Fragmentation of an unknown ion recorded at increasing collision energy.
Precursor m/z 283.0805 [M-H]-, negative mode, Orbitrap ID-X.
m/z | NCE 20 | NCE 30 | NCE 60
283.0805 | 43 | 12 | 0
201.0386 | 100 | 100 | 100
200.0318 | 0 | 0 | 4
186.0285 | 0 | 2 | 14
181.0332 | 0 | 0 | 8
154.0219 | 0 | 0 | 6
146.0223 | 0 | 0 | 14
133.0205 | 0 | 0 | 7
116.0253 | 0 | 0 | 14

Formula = C12H11F3N4O
Smiles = CC1CC1C(=O)Nc1n[nH]c2nc(C(F)(F)F)ccc12
